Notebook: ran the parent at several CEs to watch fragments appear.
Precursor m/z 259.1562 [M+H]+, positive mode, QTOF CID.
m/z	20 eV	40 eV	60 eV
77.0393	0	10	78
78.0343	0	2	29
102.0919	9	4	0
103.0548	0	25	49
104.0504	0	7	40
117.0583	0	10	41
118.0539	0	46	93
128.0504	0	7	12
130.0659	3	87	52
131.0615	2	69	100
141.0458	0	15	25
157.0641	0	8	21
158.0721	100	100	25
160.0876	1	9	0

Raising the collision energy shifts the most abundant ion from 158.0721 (C9H8N3+) to 131.0615 (C8H7N2+).
{"fragments": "158.0721 C9H8N3+; 141.0458 C9H5N2+; 131.0615 C8H7N2+; 118.0539 C7H6N2+; 78.0343 C5H4N+", "formula": "C14H18N4O", "smiles": "c1cncc(-c2n[nH]cc2CNC2CCCOC2)c1", "name": "N-{[3-(pyridin-3-yl)-1H-pyrazol-4-yl]methyl}oxan-3-amine"}
